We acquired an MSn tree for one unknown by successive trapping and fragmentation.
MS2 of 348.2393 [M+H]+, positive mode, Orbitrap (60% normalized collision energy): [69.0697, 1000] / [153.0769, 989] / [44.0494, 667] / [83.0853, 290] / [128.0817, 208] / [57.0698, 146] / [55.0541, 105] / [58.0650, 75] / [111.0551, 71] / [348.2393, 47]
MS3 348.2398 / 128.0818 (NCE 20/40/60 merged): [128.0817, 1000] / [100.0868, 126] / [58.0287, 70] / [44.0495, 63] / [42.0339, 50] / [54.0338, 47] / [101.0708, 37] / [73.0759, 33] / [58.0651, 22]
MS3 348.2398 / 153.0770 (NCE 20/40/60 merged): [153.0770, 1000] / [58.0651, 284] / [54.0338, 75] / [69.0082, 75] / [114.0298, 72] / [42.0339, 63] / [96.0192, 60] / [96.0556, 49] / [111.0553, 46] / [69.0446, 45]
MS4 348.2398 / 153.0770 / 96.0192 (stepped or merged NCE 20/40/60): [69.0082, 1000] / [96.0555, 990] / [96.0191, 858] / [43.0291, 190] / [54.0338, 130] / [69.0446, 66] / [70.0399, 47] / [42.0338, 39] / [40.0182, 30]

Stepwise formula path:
C18H30N5O2+, minus C12H21NO gives C6H9N4O+, minus C3H7N gives C3H2N3O+
formula	C18H29N5O2
smiles	CN(Cc1nnc2n1CCN(C)C2=O)C(=O)CC1CCC(C)(C)CC1
